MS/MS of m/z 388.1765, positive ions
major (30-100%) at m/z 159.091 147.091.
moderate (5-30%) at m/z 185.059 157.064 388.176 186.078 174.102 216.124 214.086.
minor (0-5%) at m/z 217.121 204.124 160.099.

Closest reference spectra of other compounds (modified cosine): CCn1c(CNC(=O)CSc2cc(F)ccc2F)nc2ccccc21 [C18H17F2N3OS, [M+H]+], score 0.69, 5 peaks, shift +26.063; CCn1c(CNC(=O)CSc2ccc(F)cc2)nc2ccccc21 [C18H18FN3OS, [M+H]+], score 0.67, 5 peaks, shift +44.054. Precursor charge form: [M+H]+. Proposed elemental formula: C22H21N5O2. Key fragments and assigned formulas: 216.124 C11H14N5+, 214.086 C13H12NO2+, 204.124 C10H14N5+, 185.059 C12H9O2+, 157.064 C11H9O+. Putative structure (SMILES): Cc1ccc(-n2nnnc2CNC(=O)COc2ccc3ccccc3c2)cc1C. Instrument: Orbitrap ID-X. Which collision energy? 20% (normalized).
